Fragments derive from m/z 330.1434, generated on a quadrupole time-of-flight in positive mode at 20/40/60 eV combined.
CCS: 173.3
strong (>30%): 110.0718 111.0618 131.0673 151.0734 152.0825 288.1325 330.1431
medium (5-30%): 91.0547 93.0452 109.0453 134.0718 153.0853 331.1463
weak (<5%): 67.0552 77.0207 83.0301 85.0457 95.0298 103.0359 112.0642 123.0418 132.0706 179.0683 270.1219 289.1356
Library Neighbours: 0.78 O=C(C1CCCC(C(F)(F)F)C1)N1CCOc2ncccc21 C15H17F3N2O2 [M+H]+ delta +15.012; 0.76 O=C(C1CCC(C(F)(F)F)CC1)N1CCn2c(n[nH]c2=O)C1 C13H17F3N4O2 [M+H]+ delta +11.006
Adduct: [M+H]+
Formula: C15H18F3N3O2
Fragments: 288.1325 C13H17F3N3O+, 151.0734 C7H10F3+, 131.0673 C7H9F2+, 110.0718 C5H8N3+, 109.0453 C7H6F+
Neutral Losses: C2H2O (ketene) to 288.1325
Smiles: CC(=O)Nc1cccnc1NC(=O)C1CCCC(C(F)(F)F)C1
